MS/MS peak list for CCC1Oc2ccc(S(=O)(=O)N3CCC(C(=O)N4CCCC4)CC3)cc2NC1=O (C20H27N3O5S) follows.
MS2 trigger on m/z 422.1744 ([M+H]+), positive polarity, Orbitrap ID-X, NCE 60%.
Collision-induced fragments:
mz 69.0334 abund 16 C4H5O+
mz 72.0806 abund 92 C4H10N+
mz 82.0650 abund 29 C5H8N+
mz 176.0706 abund 34 C10H10NO2+
mz 192.0655 abund 29
mz 194.0812 abund 100
mz 204.0769 abund 41
mz 240.0326 abund 62 C10H10NO4S+
